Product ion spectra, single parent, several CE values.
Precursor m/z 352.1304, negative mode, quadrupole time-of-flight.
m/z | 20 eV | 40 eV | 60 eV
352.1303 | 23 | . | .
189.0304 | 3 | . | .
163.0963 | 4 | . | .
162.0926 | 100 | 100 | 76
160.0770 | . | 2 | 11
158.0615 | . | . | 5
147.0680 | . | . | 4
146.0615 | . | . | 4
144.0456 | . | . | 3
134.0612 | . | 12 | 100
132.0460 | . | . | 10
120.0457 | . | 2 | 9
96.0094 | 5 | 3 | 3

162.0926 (C10H12NO-) rules the low-energy spectrum, and 134.0612 (C8H8NO-) rules the high-energy one.
Adduct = [M-H]-
Fragments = 162.0926 C10H12NO-, 160.0770 C10H10NO-, 134.0612 C8H8NO-
Formula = C19H19N3O4
Name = 3-[3-(furan-2-yl)-1,2,4-oxadiazol-5-yl]-1-(8-hydroxy-4-methyl-1,2,3,4-tetrahydroquinolin-1-yl)propan-1-one
Smiles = CC1CCN(C(=O)CCc2nc(-c3ccco3)no2)c2c(O)cccc21
